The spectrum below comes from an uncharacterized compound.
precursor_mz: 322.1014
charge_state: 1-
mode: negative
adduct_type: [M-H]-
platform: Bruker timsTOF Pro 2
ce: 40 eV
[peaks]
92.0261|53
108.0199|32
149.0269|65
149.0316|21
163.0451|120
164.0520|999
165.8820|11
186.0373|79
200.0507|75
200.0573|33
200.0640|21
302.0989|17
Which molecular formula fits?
C15H15F2N3O3
In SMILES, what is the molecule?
c1(NC(=O)C(C)c2c(F)cccc2F)cc(C(=O)OCC)n[nH]1
